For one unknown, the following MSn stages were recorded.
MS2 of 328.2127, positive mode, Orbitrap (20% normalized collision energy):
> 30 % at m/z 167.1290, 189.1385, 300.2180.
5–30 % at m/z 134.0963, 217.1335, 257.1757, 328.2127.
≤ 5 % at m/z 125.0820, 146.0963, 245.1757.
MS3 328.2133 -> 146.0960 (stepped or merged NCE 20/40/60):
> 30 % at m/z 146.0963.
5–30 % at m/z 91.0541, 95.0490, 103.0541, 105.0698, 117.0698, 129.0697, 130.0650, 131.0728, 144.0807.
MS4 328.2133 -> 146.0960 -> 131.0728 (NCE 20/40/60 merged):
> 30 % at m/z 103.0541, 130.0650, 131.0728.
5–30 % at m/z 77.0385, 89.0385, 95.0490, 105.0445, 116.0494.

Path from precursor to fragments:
C18H26N5O+ -(C8H14N4O)-> C10H12N+ -(CH3)-> C9H9N+
Adduct	[M+H]+
Formula	C18H25N5O
Smiles	CC(C)n1ncnc1CN1CCCNC(=O)C1Cc1ccccc1
